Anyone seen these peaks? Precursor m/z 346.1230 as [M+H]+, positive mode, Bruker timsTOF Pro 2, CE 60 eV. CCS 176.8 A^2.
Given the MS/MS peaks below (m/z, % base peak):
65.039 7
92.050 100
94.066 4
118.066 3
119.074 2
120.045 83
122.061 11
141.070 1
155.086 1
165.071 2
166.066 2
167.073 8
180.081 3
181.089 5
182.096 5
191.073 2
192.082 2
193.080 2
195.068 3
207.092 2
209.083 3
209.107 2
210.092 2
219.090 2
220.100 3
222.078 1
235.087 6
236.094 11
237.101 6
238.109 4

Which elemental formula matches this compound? C17H19N3O3S. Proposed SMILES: Cc1ccc(C(=O)N2CCc3ccc(S(=O)(=O)N(C)C)cc32)cn1.
